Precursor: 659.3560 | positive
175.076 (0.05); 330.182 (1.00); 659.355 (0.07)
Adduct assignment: [2M+H]+. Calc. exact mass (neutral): 329.1739. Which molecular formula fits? C18H23N3O3. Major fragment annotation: 330.182 C18H24N3O3+; 175.076 C11H11O2+. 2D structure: N1C(=O)N(C)C2CCN(C(=O)c3ccc(OC)c(C4CC4)c3)CC12. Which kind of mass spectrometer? Bruker timsTOF Pro 2. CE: 20 eV. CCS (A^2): 255.0.
